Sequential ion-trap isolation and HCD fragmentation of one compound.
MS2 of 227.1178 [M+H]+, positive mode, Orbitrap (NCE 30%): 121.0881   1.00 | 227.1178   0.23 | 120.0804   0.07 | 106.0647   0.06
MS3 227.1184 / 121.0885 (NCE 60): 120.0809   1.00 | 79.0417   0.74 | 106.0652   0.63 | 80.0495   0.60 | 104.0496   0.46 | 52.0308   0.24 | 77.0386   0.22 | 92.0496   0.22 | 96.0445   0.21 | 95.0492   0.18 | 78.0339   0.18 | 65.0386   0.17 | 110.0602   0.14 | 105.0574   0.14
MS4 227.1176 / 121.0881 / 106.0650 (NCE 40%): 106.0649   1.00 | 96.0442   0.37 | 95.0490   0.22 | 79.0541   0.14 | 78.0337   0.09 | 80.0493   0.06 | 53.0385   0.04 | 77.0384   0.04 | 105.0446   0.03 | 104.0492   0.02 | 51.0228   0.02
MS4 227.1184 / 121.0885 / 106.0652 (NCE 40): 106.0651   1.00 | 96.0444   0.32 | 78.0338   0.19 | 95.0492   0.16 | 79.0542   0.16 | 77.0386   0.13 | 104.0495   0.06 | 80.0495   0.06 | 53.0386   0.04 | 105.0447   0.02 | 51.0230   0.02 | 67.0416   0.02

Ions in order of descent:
C14H15N2O+, minus C6H4NO gives C8H11N+, minus CH3 gives C7H8N+
C14H15N2O+, minus C6H4NO gives C8H11N+, minus CH3 gives C7H8N+
{"formula": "C14H14N2O", "smiles": "CC(C)(C(=O)c1cccnc1)c1cccnc1", "name": "metyrapone"}
